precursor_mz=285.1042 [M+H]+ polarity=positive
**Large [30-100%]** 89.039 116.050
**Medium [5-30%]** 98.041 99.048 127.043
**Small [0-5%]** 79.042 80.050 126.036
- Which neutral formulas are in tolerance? C10H19Cl2FN4 (-0.6 ppm), C16H13FN2O2 (+2.9 ppm), C11H11F3N6 (-9.9 ppm); 31 CHNOPSFCl formulas within 10 ppm
- Which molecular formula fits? C16H13FN2O2
- Annotation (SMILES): CC(=O)Nc1ccc(OCc2cccc(C#N)c2)c(F)c1
- MS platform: Bruker timsTOF Pro 2
- Collision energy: 60 eV
- Collision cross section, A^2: 157.8
